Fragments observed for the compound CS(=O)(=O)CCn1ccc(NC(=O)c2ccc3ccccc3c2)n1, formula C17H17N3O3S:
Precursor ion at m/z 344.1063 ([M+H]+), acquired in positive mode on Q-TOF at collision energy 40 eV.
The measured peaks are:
155.050 | 100 [C11H7O+]
219.080 | 39
127.055 | 31 [C10H7+]
326.096 | 26 [C17H16N3O2S+]
246.103 | 15 [C16H12N3+]
247.109 | 10
191.073 | 7
107.017 | 6 [C3H7O2S+]
153.058 | 5
129.071 | 5 [C10H9+]
190.066 | 4
110.036 | 4 [C4H4N3O+]
CCS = 183.5
